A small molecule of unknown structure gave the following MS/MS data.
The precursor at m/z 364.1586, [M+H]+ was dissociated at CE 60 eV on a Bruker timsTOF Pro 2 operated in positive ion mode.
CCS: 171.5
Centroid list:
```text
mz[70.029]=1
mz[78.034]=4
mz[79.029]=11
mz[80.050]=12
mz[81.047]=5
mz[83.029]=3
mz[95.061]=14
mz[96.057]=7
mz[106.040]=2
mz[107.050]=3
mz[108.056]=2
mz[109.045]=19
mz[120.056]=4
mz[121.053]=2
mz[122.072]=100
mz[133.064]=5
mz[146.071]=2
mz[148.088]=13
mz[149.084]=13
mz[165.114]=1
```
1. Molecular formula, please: C17H19F2N5O2
2. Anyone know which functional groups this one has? aniline nitrogen; urea; benzene ring; piperazine; pyrimidine
3. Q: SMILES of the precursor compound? O=C(NCc1ccccc1OC(F)F)N1CCN(c2ncccn2)CC1
